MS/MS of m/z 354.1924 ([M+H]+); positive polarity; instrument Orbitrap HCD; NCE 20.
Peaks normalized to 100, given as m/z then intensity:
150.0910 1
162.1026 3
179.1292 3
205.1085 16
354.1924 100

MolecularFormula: C19H23N5O2
Any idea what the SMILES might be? O=C(NC1CCCN(c2cccnn2)C1)C1CCOC1c1cccnc1
